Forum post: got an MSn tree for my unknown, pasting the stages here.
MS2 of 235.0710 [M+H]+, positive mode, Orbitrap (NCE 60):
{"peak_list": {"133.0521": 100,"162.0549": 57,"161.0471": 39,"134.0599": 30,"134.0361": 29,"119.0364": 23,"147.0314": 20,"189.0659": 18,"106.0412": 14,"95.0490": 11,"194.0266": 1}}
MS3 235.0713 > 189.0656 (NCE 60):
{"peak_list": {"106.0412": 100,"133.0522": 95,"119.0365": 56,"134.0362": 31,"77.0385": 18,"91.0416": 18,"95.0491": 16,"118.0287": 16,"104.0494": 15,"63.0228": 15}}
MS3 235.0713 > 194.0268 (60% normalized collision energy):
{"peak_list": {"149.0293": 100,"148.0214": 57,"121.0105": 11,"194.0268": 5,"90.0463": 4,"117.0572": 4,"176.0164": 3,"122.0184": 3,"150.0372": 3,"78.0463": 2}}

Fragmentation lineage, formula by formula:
C11H11N2O4+ -(CH2O2)-> C10H9N2O2+
Formula: C11H10N2O4
Smiles: COc1ccc2cnn(CC(=O)O)c(=O)c2c1
